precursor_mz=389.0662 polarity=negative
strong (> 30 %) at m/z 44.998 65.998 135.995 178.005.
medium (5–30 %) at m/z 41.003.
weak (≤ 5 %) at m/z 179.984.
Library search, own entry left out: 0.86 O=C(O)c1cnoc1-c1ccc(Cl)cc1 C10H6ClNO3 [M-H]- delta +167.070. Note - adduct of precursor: [M+HCOO]-. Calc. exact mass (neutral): 344.0676. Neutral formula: C16H13ClN4O3. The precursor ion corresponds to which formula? C17H14ClN4O5-. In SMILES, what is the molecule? Cn1nc(C(=O)NCc2cc(-c3ccc(Cl)cc3)on2)ccc1=O. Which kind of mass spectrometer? Orbitrap ID-X. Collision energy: NCE 60.
